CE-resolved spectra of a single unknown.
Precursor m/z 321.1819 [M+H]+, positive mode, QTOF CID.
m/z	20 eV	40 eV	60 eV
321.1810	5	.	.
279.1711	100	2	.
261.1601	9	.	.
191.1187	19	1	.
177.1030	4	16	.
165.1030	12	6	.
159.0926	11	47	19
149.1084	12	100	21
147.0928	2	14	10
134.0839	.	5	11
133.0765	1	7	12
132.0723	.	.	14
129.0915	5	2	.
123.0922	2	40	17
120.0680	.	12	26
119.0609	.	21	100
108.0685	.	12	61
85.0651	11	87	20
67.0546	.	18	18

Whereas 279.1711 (C15H23N2O3+) is the most intense fragment under gentle conditions, 119.0609 (C7H7N2+) prevails under harsh ones.
FRAGMENTS	279.1711 C15H23N2O3+; 191.1187 C11H15N2O+; 177.1030 C10H13N2O+; 165.1030 C9H13N2O+; 159.0926 C10H11N2+; 149.1084 C9H13N2+; 147.0928 C9H11N2+; 134.0839 C8H10N2+
FORMULA	C17H24N2O4
SMILES	CC(=O)N(C)c1ccccc1NC(=O)C(C)OCC1CCCO1
NAME	N-[2-(N-methylacetamido)phenyl]-2-[(oxolan-2-yl)methoxy]propanamide
